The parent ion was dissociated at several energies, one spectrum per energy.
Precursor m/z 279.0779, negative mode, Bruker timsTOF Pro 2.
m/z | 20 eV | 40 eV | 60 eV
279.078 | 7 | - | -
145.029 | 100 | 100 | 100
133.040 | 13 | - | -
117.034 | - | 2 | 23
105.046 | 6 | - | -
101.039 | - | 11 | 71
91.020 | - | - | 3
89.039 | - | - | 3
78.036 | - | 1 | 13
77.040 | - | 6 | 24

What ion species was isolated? [M-H]-
Which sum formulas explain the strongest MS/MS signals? 145.029 C9H5O2-; 133.040 C7H5N2O-; 117.034 C8H5O-; 101.039 C8H5-; 78.036 C5H4N-; 77.040 C6H5-
From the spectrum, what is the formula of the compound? C16H12N2O3
Structure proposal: O=C(NCc1ccncc1)c1cc(=O)c2ccccc2o1
